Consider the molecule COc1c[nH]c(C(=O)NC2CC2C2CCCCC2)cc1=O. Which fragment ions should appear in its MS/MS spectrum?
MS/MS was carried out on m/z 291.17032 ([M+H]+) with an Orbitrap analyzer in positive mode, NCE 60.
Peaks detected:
```
1) 142.04957   100
2) 81.06954   11
3) 67.05389   9
4) 146.09584   5
5) 57.03326   5
6) 101.05909   3
7) 79.05384   3
8) 136.07524   2
9) 55.05402   2
10) 75.04376   2
```
